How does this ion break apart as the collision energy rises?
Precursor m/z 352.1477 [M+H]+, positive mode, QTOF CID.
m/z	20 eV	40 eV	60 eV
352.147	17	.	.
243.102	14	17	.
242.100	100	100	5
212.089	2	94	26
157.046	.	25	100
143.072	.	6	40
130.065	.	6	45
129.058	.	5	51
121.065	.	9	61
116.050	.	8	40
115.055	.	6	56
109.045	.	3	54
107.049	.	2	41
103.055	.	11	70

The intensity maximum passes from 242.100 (C12H14F2NO2+) at low energy to 157.046 (C8H7F2O+) at high energy.
{"fragments": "242.100 C12H14F2NO2+; 212.089 C11H12F2NO+; 157.046 C8H7F2O+; 130.065 C9H8N+; 121.065 C8H9O+; 115.055 C9H7+; 109.045 C7H6F+; 107.049 C7H7O+", "formula": "C17H19F2N3O3", "smiles": "FC(F)Oc1cccc(C2CN(Cc3noc(C4CC4)n3)CCO2)c1"}
